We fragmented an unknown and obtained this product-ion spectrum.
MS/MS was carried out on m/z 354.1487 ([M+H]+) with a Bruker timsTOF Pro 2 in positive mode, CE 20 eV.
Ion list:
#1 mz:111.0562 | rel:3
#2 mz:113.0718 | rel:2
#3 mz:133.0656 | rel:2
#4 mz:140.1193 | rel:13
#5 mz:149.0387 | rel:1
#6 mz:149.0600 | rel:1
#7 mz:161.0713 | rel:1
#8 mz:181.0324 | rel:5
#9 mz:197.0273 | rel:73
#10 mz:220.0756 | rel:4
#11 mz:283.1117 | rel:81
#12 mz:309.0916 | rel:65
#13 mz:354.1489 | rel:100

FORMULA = C16H23N3O4S
SMILES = CCNC(=O)N1CCC(NS(=O)(=O)c2ccc3c(c2)CCCO3)C1
